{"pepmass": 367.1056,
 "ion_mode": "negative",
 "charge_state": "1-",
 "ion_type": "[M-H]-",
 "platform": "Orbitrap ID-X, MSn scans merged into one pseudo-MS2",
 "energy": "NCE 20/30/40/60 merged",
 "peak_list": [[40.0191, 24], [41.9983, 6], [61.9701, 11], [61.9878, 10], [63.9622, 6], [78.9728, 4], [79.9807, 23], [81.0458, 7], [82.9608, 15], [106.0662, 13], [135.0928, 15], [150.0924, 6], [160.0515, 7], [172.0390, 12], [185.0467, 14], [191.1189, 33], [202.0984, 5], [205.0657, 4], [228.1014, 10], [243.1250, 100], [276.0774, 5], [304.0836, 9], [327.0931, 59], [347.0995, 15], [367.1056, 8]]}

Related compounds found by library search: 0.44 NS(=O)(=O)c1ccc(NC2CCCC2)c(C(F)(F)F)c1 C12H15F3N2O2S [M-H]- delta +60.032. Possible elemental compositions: C13H19F3N4O3S (-0.3 ppm), C21H15F3N2O (-2.1 ppm), C18H16N4O5 (+2.2 ppm), C16H13FN8O2 (-4.5 ppm); 57 CHNOPSFCl formulas within 5 ppm. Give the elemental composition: C13H19F3N4O3S. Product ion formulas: 347.0995 C13H17F2N4O3S-; 327.0931 C13H16FN4O3S-; 191.1189 C11H15N2O-; 79.9807 H2NO2S-; 40.0191 C2H2N-. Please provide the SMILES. FC(F)(F)Cn1cc(C(=O)N2CCCC(CS(N)(=O)=O)C2)c(C)n1.
